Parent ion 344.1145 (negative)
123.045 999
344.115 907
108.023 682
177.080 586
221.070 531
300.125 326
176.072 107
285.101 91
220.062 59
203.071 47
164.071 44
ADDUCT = [M-H]-
CANDIDATE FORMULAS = C18H19NO6 (+1.6 ppm), C12H20F4N3O2P (-3.3 ppm), C16H16FN5O3 (-5.6 ppm), C22H19NOS (+8.8 ppm); 67 CHNOPSFCl formulas within 10 ppm
FORMULA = C18H19NO6
PRECURSOR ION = C18H18NO6-
FRAGMENTS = 300.125 C17H18NO4-, 221.070 C11H11NO4-, 177.080 C10H11NO2-, 123.045 C7H7O2-, 108.023 C6H4O2-
SMILES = COc1ccccc1OCc1ccc(C(=O)N2CCCC2C(=O)O)o1
NAME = 1-{5-[(2-methoxyphenoxy)methyl]furan-2-carbonyl}pyrrolidine-2-carboxylic acid
INSTRUMENT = Bruker timsTOF Pro 2
COLLISION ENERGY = 20 eV
CCS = 179.6
